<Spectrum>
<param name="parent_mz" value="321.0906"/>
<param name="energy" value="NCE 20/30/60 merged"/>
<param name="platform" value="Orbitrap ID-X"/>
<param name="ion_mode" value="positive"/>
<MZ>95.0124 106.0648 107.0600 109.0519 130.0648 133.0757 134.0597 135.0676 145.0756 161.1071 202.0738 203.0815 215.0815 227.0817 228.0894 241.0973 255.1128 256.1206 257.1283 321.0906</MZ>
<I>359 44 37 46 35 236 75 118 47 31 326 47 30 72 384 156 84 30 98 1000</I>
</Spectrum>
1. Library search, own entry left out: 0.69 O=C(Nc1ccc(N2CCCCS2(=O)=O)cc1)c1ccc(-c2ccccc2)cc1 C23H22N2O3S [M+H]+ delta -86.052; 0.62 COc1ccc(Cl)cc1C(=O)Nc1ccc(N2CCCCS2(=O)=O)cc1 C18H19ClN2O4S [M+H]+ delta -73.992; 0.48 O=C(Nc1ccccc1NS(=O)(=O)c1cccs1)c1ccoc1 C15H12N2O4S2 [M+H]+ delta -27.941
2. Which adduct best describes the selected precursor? [M+H]+
3. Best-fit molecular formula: C15H16N2O4S
4. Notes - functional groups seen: amide, aniline nitrogen, sulfonamide, benzene ring, furan
5. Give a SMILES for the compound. O=C(Nc1ccc(N2CCCCS2(=O)=O)cc1)c1ccco1
